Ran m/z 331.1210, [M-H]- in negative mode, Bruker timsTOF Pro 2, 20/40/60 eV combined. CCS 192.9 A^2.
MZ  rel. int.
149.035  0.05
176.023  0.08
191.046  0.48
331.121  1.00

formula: C16H17FN4O3
smiles: COc1cc(=O)[nH]cc1C(=O)N1CCN(c2cncc(F)c2)CC1
name: 5-[4-(5-fluoropyridin-3-yl)piperazine-1-carbonyl]-4-methoxy-1,2-dihydropyridin-2-one
